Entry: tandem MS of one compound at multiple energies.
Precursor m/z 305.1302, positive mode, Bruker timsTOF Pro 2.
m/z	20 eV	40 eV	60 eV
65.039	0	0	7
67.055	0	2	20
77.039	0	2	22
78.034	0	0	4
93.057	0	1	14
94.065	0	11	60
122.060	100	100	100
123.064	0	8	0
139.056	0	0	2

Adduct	[M+H]+
Formula	C16H17FN2O3
Smiles	COC(=O)C(NC(=O)c1[nH]c(C)cc1C)c1ccccc1F
